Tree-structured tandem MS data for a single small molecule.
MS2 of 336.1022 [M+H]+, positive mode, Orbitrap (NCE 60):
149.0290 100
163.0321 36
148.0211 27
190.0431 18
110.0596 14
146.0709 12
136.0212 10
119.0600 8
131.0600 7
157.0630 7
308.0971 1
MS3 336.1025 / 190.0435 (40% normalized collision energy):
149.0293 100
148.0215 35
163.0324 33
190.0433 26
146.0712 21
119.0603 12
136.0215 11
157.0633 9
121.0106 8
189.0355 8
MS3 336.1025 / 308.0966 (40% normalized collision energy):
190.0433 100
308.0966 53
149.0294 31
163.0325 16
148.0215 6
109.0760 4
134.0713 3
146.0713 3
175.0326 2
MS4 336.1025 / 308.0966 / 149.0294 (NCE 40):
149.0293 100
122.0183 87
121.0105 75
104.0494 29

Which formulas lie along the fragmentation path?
C16H14N7S+, minus C7H6N4 gives C9H8N3S+
C16H14N7S+, minus N2 gives C16H14N5S+
{"formula": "C16H13N7S", "smiles": "Cc1cccnc1Nc1nc(-c2cccc(-n3cnnn3)c2)cs1"}
